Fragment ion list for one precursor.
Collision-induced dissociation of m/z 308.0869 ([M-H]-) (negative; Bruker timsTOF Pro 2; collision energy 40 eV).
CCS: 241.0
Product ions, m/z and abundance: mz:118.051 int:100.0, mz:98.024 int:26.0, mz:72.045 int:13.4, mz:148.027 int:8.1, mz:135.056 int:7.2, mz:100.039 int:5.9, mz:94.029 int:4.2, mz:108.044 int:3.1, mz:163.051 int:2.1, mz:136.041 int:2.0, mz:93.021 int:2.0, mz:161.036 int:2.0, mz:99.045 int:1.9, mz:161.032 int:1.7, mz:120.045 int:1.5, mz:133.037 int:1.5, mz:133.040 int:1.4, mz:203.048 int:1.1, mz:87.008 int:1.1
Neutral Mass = 309.0961
Precursor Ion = C13H14N3O6-
Fragments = 135.056 C7H7N2O-; 118.051 C4H8NO3-; 100.039 C4H6NO2-; 98.024 C4H4NO2-; 72.045 C3H6NO-
Formula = C13H15N3O6
Rdbe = 8
Groups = carboxylic acid, amide, alcohol, furan
Smiles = CC(O)(CNC(=O)CCc1nc(-c2ccco2)no1)C(=O)O
